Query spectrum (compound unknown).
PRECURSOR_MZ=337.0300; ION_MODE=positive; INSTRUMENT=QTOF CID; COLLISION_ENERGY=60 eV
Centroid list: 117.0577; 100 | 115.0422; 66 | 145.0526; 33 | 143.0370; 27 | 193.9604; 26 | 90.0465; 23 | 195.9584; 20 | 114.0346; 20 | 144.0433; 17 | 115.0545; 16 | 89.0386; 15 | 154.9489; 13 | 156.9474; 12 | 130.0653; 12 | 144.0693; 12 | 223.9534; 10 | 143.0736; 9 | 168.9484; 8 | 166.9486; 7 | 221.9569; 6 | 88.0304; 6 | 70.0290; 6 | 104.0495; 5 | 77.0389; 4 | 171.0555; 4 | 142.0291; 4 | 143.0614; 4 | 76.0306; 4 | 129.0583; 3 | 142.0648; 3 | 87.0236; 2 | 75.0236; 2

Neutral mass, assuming [M+H]+: 337.0300 - 1.0073 = 336.0227 Da.
The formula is C13H13BrN4O2 (+1.6 ppm, RDBE 9).
Observed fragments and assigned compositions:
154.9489 C6H4Br+, loss of C7H10N4O2
145.0526 C7H5N4+, loss of C6H9BrO2
77.0389 C6H5+, loss of C7H9BrN4O2; phenyl
76.0306 C6H4+, loss of C7H10BrN4O2
70.0290 C3H4NO+, loss of C10H10BrN3O
Q: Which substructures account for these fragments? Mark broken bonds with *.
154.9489 *c1ccccc1Br
77.0389 *c1ccccc1*
76.0306 *c1ccccc1*
Final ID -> O=C(c1cn(-c2ccccc2Br)nn1)N1CCOCC1 | C13H13BrN4O2
